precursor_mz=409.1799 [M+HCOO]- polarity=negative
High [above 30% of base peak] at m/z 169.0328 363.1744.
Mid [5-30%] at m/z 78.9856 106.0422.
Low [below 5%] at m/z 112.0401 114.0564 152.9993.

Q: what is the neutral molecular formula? C19H28N2O3S. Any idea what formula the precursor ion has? C20H29N2O5S-. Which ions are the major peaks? 363.1744 C19H27N2O3S-, 169.0328 C8H9O2S-, 78.9856 CH3O2S-. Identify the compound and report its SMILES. C1CCC(N2CCC(NC(=O)c3ccc(C)c(S(C)(=O)=O)c3)CC2)C1. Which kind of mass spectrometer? Bruker timsTOF Pro 2. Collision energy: 40 eV. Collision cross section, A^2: 204.0.
